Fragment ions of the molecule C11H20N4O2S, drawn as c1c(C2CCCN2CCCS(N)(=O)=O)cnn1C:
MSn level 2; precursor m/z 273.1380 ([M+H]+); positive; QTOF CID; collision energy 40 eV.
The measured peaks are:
strong (>30%): 95.0618 [C5H7N2+] 135.0923 [C8H11N2+]
medium (5-30%): 77.0392 [C6H5+] 93.0580 [C6H7N+] 94.0658 [C6H8N+] 108.0809 [C7H10N+] 109.0759 [C6H9N2+] 119.0608 [C7H7N2+] 120.0686 [C7H8N2+] 133.0764 [C8H9N2+]
weak (<5%): 80.0500 [C5H6N+] 82.0655 [C5H8N+] 91.0548 [C7H7+] 92.0498 [C6H6N+] 106.0659 [C7H8N+] 117.0574 [C8H7N+] 118.0652 [C8H8N+] 122.0273 [C3H8NO2S+] 134.0271 [C4H8NO2S+] 137.1076 [C8H13N2+]
CCS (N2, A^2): 157.4
